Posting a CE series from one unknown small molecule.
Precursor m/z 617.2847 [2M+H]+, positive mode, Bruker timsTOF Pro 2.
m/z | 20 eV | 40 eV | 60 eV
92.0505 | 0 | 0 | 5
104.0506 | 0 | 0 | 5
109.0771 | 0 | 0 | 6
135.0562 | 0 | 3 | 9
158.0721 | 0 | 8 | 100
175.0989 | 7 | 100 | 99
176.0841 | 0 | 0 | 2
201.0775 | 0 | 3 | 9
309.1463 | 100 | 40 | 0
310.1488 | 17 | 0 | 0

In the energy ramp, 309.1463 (C16H17N6O+) starts as the base peak and 158.0721 (C9H8N3+) ends as it.
{"formula": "C16H16N6O", "smiles": "O=C(NCc1cccnc1)NCc1nc(-c2ccccc2)n[nH]1", "name": "3-[(3-phenyl-1H-1,2,4-triazol-5-yl)methyl]-1-[(pyridin-3-yl)methyl]urea"}
